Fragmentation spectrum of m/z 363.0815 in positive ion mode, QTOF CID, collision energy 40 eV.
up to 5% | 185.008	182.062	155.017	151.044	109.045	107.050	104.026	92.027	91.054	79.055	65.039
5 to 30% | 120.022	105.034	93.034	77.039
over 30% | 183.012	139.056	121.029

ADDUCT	[M+H]+
CANDIDATE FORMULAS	C17H15FN2O4S (+1.6 ppm), C11H16FN6O3PS (+4.4 ppm), C17H18ClF3OS (+6.4 ppm); 143 CHNOPSFCl formulas within 10 ppm
FORMULA	C17H15FN2O4S
DIAGNOSTIC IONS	77.039 = phenyl
GROUPS	sulfone, methoxy, benzene ring, aryl fluoride
NAME	3-[(3-fluoro-4-methoxyphenyl)methyl]-5-(4-methanesulfonylphenyl)-1,2,4-oxadiazole
SMILES	COc1ccc(Cc2noc(-c3ccc(S(C)(=O)=O)cc3)n2)cc1F
